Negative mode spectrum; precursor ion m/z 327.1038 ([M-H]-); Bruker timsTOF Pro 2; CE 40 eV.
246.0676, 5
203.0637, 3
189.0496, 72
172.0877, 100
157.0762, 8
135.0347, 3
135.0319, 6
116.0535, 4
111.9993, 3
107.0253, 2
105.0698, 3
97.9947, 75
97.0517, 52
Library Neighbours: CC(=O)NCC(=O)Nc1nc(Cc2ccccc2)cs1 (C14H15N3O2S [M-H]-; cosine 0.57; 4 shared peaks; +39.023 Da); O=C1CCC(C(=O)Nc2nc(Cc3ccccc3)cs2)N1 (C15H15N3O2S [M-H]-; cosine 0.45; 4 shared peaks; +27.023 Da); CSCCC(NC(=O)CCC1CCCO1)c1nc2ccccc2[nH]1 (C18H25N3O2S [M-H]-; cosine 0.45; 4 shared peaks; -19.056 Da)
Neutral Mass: 328.1106
Formula: C15H16N6OS
Precursor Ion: C15H15N6OS-
Fragments: 189.0496 C10H9N2S-; 97.9947 C3H2N2S-; 97.0517 C3H5N4-
Groups: amide; thioether; benzene ring; imidazole
Smiles: Cc1ccccc1-n1ccnc1SCC(=O)NCc1c[nH]nn1
